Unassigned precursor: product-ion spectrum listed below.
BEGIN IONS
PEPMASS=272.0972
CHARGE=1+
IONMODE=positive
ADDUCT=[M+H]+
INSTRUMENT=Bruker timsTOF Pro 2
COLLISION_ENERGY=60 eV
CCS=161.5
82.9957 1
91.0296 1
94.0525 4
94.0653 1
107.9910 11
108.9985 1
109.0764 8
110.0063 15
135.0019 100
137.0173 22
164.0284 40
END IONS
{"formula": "C13H13N5S", "smiles": "Cn1cnc2c1CCN(c1ncnc3ccsc13)C2"}
